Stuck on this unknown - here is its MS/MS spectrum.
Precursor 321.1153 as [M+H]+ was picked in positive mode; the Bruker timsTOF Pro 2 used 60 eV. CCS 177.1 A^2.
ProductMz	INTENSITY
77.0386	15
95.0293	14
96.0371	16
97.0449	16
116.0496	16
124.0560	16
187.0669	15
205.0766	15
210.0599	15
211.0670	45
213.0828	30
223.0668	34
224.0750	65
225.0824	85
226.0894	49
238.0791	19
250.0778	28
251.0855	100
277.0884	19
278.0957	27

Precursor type [M+H]+; M(neutral) = 321.1153 - 1.0073 = 320.1080 Da.
Of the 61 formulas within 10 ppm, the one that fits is C18H13FN4O (+2.1 ppm, RDBE 14).
Which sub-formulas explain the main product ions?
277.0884 C16H10FN4+, loss of C2H4O
226.0894 C14H11FN2+, loss of C4H3N2O
225.0824 C14H10FN2+, loss of C4H4N2O
224.0750 C14H9FN2+, loss of C4H5N2O
223.0668 C14H8FN2+, loss of C4H6N2O
213.0828 C13H10FN2+, loss of C5H4N2O
211.0670 C13H8FN2+, loss of C5H6N2O
Bond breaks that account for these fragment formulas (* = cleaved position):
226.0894 *c1ccc(-c2nc3c(F)cccc3n2C)cc1
225.0824 *c1ccc(-c2nc3c(F)cccc3n2C)cc1
224.0750 *c1ccc(-c2nc3c(F)cccc3n2C)cc1
223.0668 *c1ccc(-c2nc3c(F)cccc3n2C)cc1
We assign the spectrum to 4-fluoro-1-methyl-2-[4-(pyrazin-2-yloxy)phenyl]-1H-1,3-benzodiazole, formula C18H13FN4O, SMILES n1c(-c2ccc(Oc3cnccn3)cc2)n(C)c2cccc(F)c12.
